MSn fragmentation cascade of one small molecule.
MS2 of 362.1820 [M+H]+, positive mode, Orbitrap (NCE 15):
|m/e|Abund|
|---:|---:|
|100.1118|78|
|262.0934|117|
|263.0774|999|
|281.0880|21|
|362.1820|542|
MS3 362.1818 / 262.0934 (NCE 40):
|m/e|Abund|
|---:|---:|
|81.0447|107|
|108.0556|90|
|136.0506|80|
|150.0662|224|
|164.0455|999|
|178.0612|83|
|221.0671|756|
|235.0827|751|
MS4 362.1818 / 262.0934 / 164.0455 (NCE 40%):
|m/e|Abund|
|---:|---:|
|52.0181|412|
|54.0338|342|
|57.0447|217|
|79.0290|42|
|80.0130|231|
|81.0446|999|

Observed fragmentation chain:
C17H24N5O4+, minus C6H12O gives C11H12N5O3+
1. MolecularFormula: C17H23N5O4
2. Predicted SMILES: Cn1c(=O)c2nc(CCC(=O)NC3CCCCC3)c(=O)[nH]c2n(C)c1=O
